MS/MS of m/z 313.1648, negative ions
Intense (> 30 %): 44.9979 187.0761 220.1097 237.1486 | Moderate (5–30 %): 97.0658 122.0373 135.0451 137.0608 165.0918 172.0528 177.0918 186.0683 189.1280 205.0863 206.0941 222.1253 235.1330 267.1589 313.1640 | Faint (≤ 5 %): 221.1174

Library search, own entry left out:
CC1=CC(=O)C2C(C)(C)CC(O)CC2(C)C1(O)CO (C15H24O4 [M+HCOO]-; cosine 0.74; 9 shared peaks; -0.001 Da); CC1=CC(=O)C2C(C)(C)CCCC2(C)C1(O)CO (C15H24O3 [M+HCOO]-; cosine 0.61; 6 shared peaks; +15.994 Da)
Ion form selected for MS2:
[M+HCOO]-
Q: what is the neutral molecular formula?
C15H24O4
What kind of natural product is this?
Terpenoids / Sesquiterpenoids
Report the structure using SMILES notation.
CC1=CC(=O)C2C(C)(C)C(O)CCC2(C)C1(O)CO
Assigned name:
Ustusol a
Reported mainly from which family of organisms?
Trichocomaceae
Which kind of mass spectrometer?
Orbitrap ID-X, MSn scans merged into one pseudo-MS2
Energy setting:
merged NCE 15/20/40/60
